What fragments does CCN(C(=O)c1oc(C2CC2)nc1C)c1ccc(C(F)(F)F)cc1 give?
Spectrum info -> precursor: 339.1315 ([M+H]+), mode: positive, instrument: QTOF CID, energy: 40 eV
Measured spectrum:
MAJOR, > 30 %: m/z 69.0338	94.0652	122.0604	124.0759	150.0552	188.0323	311.1007	339.1317
MODERATE, 5–30 %: m/z 84.0445	172.0371	188.0687	198.0528	202.0481	226.0832	230.0791	248.0885
CCS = 173.5
